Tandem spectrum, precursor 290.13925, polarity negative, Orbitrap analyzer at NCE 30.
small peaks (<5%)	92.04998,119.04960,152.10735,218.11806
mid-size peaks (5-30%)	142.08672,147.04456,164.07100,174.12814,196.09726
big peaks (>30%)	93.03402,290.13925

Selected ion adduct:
[M-H]-
Formulas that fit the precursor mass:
C14H23F2NOS (-1.1 ppm), C11H22ClN5O2 (+1.1 ppm), C10H22N5O3P (+1.7 ppm), C16H21NO4 (-1.8 ppm), C11H21F4NO3 (+2.6 ppm); 9 CHNOPSFCl formulas within 5 ppm
Empirical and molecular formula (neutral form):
C16H21NO4
What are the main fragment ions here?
196.09726 C10H14NO3-; 174.12814 C12H16N-; 164.07100 C9H10NO2-; 147.04456 C9H7O2-; 142.08672 C7H12NO2-; 119.04960 C8H7O-; 93.03402 C6H5O-; 92.04998 C6H6N-
Single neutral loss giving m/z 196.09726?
C6H6O
Moieties:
carboxylic acid, amide, benzene ring, piperidine
Candidate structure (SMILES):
O=C(C(C)Oc1ccccc1)N1CCC(CC(=O)O)CC1
